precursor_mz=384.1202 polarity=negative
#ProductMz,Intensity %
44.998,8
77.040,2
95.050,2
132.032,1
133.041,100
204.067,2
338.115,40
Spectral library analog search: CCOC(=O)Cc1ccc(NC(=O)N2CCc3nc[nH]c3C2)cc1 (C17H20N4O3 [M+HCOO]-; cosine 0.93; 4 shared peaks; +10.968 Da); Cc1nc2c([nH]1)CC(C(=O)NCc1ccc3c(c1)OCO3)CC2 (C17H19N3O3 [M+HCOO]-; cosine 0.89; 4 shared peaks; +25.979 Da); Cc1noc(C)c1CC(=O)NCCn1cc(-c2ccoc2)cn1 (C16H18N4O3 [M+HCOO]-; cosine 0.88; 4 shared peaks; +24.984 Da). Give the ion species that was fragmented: [M+HCOO]-. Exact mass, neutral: 339.1219. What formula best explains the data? C18H17N3O4. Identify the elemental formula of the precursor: C19H18N3O6-. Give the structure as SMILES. COC(=O)c1ccc(C(=O)NCCn2cc(-c3ccco3)cn2)cc1. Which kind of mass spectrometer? Orbitrap ID-X, MSn scans merged into one pseudo-MS2. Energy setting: stepped or merged NCE 15/20/40/60.
